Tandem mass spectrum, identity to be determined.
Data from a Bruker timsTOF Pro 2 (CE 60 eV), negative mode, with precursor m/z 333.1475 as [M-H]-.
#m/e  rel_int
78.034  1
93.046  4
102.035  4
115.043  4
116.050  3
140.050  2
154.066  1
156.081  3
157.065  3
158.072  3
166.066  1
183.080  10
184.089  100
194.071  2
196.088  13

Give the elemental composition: C18H18N6O. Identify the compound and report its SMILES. Cc1nnccc1C(=O)N1CCCC1c1nc(-c2ccccc2)n[nH]1.
